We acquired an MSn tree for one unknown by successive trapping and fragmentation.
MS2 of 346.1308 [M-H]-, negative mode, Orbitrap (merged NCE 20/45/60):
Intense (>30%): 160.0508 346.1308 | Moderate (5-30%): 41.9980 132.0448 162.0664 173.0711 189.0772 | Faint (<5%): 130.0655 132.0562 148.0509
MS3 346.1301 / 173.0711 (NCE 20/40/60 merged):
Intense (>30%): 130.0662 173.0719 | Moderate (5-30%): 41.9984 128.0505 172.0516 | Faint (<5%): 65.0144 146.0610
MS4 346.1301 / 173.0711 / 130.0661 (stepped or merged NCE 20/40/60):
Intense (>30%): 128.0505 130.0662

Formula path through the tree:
C19H16N5O2-, minus C9H7N3O gives C10H9N2O-, minus CHNO gives C9H8N-
Formula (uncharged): C19H17N5O2. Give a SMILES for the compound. O=C(Cc1c[nH]c2ccccc12)N1CCc2nc3cc[nH]n3c(=O)c2C1.
